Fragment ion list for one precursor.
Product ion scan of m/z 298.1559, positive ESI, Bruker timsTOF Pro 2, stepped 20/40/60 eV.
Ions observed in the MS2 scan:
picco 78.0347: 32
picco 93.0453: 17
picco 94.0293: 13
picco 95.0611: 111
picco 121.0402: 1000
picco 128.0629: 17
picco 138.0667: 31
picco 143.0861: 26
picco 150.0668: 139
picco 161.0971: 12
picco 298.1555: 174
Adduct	[M+H]+
Formula	C17H19N3O2
Groups	urea; benzene ring; pyridine
Smiles	O=C(NCC1CCOC1c1ccccc1)Nc1cccnc1
